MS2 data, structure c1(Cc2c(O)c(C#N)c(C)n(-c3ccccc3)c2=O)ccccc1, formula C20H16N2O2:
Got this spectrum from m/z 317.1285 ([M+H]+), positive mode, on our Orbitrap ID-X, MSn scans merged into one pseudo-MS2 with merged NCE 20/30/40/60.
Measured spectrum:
51.0229   3
77.0385   7 C6H5+
83.0126   2
95.0491   9
103.0541   4
105.0447   3 C6H5N2+
115.0542   3
118.0650   20
171.0916   2
183.0916   4 C12H11N2+
185.0709   3 C11H9N2O+
211.0866   11 C13H11N2O+
238.0737   2 C14H10N2O2+
239.0815   100 C14H11N2O2+
317.1284   65 C20H17N2O2+
